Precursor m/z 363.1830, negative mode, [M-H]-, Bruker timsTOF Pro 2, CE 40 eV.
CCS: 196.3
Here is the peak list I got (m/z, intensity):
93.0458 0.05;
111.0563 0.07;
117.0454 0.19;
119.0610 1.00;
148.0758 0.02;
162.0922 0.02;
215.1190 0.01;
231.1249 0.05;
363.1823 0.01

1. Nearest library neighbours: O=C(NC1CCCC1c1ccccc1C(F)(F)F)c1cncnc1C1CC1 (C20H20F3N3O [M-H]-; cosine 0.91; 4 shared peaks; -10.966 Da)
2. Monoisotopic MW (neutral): 364.1899
3. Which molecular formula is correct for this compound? C21H24N4O2
4. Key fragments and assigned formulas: 231.1249 C12H15N4O-; 119.0610 C7H7N2-; 117.0454 C7H5N2-; 111.0563 C5H7N2O-; 93.0458 C5H5N2-
5. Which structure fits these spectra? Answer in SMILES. O=C(NC1CCN(C(=O)CCc2ccccc2)C1)c1cncnc1C1CC1
6. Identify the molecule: 4-cyclopropyl-N-[1-(3-phenylpropanoyl)pyrrolidin-3-yl]pyrimidine-5-carboxamide
